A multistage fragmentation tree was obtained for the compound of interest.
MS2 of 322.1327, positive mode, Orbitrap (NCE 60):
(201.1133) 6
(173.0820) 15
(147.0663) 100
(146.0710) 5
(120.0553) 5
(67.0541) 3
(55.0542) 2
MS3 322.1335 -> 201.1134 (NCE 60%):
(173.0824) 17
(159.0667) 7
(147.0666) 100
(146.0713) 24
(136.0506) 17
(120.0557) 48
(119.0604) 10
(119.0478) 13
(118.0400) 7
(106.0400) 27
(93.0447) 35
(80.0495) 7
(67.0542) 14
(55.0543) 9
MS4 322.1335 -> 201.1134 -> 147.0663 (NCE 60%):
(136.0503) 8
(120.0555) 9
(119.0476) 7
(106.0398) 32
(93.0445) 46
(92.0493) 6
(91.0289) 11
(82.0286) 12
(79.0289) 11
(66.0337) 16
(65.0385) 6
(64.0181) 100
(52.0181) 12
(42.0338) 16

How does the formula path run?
C14H20N5O2S+ -(C3H7NO2S)-> C11H13N4+ -(C4H6)-> C7H7N4+
{"adduct": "[M+H]+", "formula": "C14H19N5O2S", "smiles": "O=S(=O)(NC1CCN(c2nccn3nccc23)CC1)C1CC1"}
